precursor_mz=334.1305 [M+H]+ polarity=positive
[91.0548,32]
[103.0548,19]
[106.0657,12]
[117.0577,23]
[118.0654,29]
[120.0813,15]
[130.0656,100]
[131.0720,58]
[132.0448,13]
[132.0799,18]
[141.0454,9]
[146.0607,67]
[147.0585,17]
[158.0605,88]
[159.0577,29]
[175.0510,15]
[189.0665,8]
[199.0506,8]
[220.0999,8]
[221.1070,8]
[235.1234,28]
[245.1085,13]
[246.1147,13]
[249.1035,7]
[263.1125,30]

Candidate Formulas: C12H21Cl2N7 (-1.0 ppm), C18H15N5O2 (+1.9 ppm), C18H23NOS2 (+3.4 ppm), C8H21F2N7OS2 (+4.6 ppm); 57 CHNOPSFCl formulas within 10 ppm
Formula: C18H15N5O2
Fragments: 175.0510 C9H7N2O2+; 159.0577 C9H7N2O+; 141.0454 C9H5N2+; 132.0448 C8H6NO+; 118.0654 C8H8N+; 117.0577 C8H7N+; 106.0657 C7H8N+; 91.0548 C7H7+
Smiles: Cc1cccc(-n2cc(C(=O)Nc3ccc4c(c3)C(=O)NC4)nn2)c1
Instrument: Bruker timsTOF Pro 2
Collision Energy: 40 eV
Ccs: 193.3
